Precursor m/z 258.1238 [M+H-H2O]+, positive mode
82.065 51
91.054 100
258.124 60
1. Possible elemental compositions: C14H17N3O3 (+0.4 ppm), C12H19F2N3S (+1.1 ppm), C11H21ClF3NO (+2.6 ppm), C9H20F3N3OS (-3.0 ppm), C11H18FN3O4 (-3.8 ppm); 9 CHNOPSFCl formulas within 5 ppm
2. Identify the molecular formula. C14H17N3O3
3. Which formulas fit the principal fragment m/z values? 91.054 C7H7+; 82.065 C5H8N+
4. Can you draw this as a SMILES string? NC(=O)C1CCC2CN1C(=O)N2OCc1ccccc1
5. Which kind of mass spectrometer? Orbitrap ID-X
6. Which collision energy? NCE 30%
